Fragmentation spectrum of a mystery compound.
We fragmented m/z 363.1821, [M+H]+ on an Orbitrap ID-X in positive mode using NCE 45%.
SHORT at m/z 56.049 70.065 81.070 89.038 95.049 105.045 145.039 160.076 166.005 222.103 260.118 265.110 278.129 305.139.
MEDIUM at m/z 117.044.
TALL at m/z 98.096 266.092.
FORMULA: C21H22N4O2
SMILES: CC1CN(C(=O)c2nc(-c3ccccc3)n(-c3ccccc3)n2)CC(C)O1
